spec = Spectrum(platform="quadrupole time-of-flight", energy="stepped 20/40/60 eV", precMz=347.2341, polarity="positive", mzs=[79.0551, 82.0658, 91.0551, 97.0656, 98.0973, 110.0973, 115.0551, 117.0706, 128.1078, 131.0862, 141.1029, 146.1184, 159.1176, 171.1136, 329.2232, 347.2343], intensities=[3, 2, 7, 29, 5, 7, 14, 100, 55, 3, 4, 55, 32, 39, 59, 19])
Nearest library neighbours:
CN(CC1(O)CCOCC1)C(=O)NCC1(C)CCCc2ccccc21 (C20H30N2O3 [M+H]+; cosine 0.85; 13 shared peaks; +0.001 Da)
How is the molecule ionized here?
[M+H]+
Computed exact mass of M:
346.2256
Proposed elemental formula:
C20H30N2O3
What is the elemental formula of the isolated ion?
C20H31N2O3+
What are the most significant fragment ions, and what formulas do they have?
329.2232 C20H29N2O2+; 171.1136 C8H15N2O2+; 146.1184 C7H16NO2+; 128.1078 C7H14NO+; 117.0706 C9H9+
Precursor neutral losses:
H2O (water) to 329.2232
Any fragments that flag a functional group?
91.0551 = benzyl/tropylium
Compound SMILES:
CC1CCCc2ccccc2C1NC(=O)N(C)CC1(O)CCOCC1
